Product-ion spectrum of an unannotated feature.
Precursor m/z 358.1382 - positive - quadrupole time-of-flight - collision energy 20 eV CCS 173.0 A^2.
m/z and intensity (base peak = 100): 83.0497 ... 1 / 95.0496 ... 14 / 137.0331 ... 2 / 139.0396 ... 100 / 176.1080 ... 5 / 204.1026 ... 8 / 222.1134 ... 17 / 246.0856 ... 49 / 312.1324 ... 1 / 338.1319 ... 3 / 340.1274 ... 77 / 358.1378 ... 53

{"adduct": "[M+H]+", "precursor_ion": "C16H19F3N3O3+", "fragments": "340.1274 C16H17F3N3O2+; 246.0856 C10H11F3N3O+; 222.1134 C12H16NO3+; 139.0396 C7H7O3+; 95.0496 C6H7O+", "formula": "C16H18F3N3O3", "groups": "amide, alcohol, piperidine, furan, pyrazole, trifluoromethyl", "smiles": "Cc1cc(CO)oc1C(=O)N1CCC(n2ccc(C(F)(F)F)n2)CC1", "name": "(4-methyl-5-{4-[3-(trifluoromethyl)-1H-pyrazol-1-yl]piperidine-1-carbonyl}furan-2-yl)methanol"}
